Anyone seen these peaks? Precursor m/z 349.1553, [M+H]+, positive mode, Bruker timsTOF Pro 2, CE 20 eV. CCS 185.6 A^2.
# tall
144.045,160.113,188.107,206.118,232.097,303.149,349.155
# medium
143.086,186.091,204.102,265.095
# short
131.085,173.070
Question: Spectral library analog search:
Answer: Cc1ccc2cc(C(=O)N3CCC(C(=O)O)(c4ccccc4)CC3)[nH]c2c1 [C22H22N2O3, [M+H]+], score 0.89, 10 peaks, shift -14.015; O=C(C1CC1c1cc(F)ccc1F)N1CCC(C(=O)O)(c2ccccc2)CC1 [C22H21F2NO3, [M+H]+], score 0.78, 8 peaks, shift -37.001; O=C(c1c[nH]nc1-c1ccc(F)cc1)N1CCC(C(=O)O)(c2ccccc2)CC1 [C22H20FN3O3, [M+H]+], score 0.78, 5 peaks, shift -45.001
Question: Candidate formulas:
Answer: C13H22ClFN6O2 (+1.0 ppm), C21H20N2O3 (+1.8 ppm), C13H24F4N2O2S (-4.1 ppm); 69 CHNOPSFCl formulas within 10 ppm
Question: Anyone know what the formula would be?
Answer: C21H20N2O3
Question: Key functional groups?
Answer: carboxylic acid, amide, benzene ring, indole, piperidine
Question: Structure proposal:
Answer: O=C(O)C1(c2ccccc2)CCN(C(=O)c2cc3ccccc3[nH]2)CC1
Question: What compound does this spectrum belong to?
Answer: 1-(1H-indole-2-carbonyl)-4-phenylpiperidine-4-carboxylic acid
